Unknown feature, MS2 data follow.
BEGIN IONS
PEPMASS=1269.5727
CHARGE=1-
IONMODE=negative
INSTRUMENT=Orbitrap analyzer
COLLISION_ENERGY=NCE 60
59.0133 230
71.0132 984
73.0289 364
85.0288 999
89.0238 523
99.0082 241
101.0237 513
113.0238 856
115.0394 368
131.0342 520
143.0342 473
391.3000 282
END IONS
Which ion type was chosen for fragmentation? [M+HCOO]-
Formula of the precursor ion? C58H93O30-
State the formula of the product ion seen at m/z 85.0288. C4H5O2-
What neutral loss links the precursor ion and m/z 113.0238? C53H88O27
Anyone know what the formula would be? C57H92O28
Predicted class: Lipids and lipid-like molecules > Prenol lipids > Terpene glycosides
Groups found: ester, alcohol, glycoside
SMILES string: CC1OC(OC2C(OC(=O)C34CCC(C)(C)CC3C3=CCC5C6(C)CC(O)C(OC7OC(CO)C(O)C(O)C7O)C(CO)(CO)C6CCC5(C)C3(C)CC4O)OCC(O)C2O)C(O)C(O)C1OC1OCC(O)C(OC2OCC(O)(CO)C2O)C1O
Proposed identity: Platycodin D
